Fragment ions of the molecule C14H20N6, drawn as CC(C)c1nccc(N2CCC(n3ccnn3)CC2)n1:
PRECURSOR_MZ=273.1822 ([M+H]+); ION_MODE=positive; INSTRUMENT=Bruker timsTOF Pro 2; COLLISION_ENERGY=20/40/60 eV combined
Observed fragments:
m/z	95.061	107.061	121.076	122.083	150.103	162.103	163.112	176.119	190.134	204.150	205.157	273.183
RelativeIntensity	13	21	18	34	62	35	34	19	14	100	59	95
label	C5H7N2+	C6H7N2+	C7H9N2+	C7H10N2+	C8H12N3+	C9H12N3+	C9H13N3+	C10H14N3+	C11H16N3+	C12H18N3+	C12H19N3+	C14H21N6+
Ion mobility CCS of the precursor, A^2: 162.9
